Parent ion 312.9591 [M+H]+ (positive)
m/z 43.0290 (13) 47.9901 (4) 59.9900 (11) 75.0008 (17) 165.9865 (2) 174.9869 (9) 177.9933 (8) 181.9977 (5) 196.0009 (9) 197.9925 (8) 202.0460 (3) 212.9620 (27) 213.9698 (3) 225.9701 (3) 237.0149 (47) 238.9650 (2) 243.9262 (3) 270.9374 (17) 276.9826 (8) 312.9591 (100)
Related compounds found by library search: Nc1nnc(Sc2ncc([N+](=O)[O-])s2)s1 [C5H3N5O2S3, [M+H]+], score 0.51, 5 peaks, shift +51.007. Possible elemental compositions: C8H4ClF3N4S2 (+0.1 ppm), C13H7Cl2O3P (+2.7 ppm), C12H3Cl2F5 (-4.4 ppm); 28 CHNOPSFCl formulas within 5 ppm. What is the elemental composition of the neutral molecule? C8H4ClF3N4S2. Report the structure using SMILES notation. s1c(N)nnc1Sc1ncc(C(F)(F)F)cc1Cl. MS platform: Orbitrap ID-X. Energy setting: stepped or merged NCE 20/45/60.
